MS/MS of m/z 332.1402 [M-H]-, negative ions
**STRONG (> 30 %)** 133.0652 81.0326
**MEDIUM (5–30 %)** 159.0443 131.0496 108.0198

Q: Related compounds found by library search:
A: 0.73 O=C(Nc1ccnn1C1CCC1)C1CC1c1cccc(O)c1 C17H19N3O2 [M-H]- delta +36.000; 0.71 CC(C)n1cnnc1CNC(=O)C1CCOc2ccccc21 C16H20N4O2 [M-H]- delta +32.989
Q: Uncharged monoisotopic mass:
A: 333.1477
Q: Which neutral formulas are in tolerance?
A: C20H19N3O2 (-0.8 ppm), C11H21FN7O2P (-1.1 ppm), C14H25Cl2N5 (-3.7 ppm); 22 CHNOPSFCl formulas within 5 ppm
Q: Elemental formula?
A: C20H19N3O2
Q: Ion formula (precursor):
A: C20H18N3O2-
Q: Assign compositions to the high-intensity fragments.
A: 131.0496 C9H7O-, 108.0198 C4H2N3O-, 81.0326 C3H3N3-
Q: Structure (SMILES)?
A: O=C(Nc1cnn(Cc2ccccc2)c1)C1CCOc2ccccc21
Q: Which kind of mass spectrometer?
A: Orbitrap ID-X
Q: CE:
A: 60% (normalized)
